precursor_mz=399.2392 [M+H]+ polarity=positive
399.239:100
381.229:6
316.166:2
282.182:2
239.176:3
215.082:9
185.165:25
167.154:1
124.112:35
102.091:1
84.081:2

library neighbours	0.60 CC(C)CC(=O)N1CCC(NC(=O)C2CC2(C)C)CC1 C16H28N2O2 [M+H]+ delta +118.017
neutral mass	398.2318
candidate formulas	C13H32FN8O3P (+0.1 ppm), C22H30N4O3 (+0.3 ppm), C19H39FO3S2 (-1.4 ppm), C19H36F2O4S (+4.2 ppm), C21H35ClN2O3 (-4.3 ppm); 30 CHNOPSFCl formulas within 5 ppm
formula	C22H30N4O3
smiles	CC1(O)CCN(C2CCN(C(=O)CCNC(=O)c3cc4ccccc4[nH]3)CC2)C1
instrument	Orbitrap ID-X
collision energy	20% (normalized)
